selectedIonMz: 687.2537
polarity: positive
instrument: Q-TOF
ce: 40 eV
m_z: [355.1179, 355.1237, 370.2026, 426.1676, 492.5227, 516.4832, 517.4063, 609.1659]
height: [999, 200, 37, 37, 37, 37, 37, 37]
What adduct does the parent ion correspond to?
[2M+Na]+
So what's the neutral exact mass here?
332.1307
Chemical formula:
C16H20N4O2S
